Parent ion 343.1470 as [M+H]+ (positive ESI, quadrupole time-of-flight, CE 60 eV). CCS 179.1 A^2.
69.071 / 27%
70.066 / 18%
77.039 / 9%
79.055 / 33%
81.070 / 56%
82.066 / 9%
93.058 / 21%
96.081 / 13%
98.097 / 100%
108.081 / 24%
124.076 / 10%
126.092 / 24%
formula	C16H20F2N2O4
fragments	108.081 C7H10N+, 98.097 C6H12N+, 81.070 C6H9+, 79.055 C6H7+, 69.071 C5H9+
diagnostic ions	77.039 = phenyl
groups	carboxylic acid; urea; benzene ring; piperidine; aryl fluoride
smiles	CC1CN(C(=O)NCCOc2ccc(F)cc2F)CCC1C(=O)O
